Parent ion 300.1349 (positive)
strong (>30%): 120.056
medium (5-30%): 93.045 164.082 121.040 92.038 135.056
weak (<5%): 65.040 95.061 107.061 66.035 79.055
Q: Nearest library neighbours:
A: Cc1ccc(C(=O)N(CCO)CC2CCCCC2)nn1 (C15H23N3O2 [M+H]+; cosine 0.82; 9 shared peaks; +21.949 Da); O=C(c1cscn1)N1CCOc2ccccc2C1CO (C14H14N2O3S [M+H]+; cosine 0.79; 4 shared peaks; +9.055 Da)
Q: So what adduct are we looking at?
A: [M+H]+
Q: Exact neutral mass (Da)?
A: 299.1270
Q: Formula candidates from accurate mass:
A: C16H17N3O3 (+2.1 ppm), C14H19F2N3S (+2.8 ppm), C13H24ClF2NS (-3.3 ppm), C13H21ClF3NO (+4.2 ppm), C16H20ClF2N (+8.0 ppm); 31 CHNOPSFCl formulas within 10 ppm
Q: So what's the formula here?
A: C16H17N3O3
Q: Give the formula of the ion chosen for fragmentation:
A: C16H18N3O3+
Q: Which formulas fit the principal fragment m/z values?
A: 164.082 C8H10N3O+; 120.056 C6H6N3+; 93.045 C5H5N2+
Q: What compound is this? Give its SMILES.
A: COc1ccc2c(c1)OCCN(C(=O)c1ccc(C)nn1)C2
Q: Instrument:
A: Bruker timsTOF Pro 2
Q: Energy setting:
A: 60 eV
Q: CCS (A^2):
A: 166.7
